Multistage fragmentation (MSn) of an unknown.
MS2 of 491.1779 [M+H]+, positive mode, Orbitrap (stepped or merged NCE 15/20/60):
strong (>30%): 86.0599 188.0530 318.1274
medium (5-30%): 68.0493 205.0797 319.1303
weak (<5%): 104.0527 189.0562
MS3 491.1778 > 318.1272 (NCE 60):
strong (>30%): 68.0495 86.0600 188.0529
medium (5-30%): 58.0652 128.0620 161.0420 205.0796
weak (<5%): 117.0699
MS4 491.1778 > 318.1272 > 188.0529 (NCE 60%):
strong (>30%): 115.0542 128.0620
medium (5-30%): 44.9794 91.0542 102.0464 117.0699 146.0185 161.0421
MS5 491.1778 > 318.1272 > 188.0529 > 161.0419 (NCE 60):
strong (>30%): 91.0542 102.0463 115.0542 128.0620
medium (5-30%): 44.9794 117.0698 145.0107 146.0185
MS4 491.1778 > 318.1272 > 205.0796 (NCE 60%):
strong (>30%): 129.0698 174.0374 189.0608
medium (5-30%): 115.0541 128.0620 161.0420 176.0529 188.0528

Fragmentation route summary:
C23H31N4O4S2+ -(C7H11NO2S)-> C16H20N3O2S+ -(C5H10N2O2)-> C11H10NS+ -(CHN)-> C10H9S+
C23H31N4O4S2+ -(C7H11NO2S)-> C16H20N3O2S+ -(C5H7NO2)-> C11H13N2S+
FORMULA	C23H30N4O4S2
SMILES	CC(=O)NC(C(=O)N1CC(O)CC1C(=O)NCc1ccc(-c2scnc2C)cc1)C(C)(C)S
